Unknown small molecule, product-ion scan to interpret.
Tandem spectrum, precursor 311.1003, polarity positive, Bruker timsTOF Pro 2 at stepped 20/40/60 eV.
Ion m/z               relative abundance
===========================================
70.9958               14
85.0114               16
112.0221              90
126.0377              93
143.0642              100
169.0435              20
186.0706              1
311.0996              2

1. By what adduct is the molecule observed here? [M+H]+
2. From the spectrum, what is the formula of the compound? C13H18N4OS2
3. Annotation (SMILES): Cc1nc(CN(C)C(=O)NC(C)c2csc(C)n2)cs1
